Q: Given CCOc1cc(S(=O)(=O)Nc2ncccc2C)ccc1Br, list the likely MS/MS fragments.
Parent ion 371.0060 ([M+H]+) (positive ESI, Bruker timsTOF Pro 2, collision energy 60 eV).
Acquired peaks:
strong (>30%): 80.0499 91.0547 108.0686
medium (5-30%): 81.0575 91.0423 92.0257 92.0629 107.0607 120.0567 142.9504 197.0717
Ion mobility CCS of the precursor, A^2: 177.2
